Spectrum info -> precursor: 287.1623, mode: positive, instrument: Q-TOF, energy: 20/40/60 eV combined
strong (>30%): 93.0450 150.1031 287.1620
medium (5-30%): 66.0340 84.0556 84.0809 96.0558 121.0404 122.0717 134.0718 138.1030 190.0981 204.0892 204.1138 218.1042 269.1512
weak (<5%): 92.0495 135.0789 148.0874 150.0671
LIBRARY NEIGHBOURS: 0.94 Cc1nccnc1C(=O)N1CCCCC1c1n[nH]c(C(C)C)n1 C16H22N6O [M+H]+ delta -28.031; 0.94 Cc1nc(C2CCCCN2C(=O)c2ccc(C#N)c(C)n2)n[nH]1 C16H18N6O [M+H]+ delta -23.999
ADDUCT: [M+H]+
CANDIDATE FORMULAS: C16H21F3O (+2.0 ppm), C14H18N6O (+2.8 ppm), C14H26N2S2 (+4.5 ppm), C18H22O3 (-6.5 ppm), C9H24FN4O3P (-6.9 ppm); 20 CHNOPSFCl formulas within 10 ppm
FORMULA: C14H18N6O
FRAGMENTS: 269.1512 C14H17N6+, 204.1138 C11H14N3O+, 150.1031 C8H12N3+, 122.0717 C6H8N3+, 121.0404 C6H5N2O+, 93.0450 C5H5N2+, 84.0809 C5H10N+, 66.0340 C4H4N+
SMILES: Cc1nc(C2CCCCN2C(=O)c2nccnc2C)n[nH]1
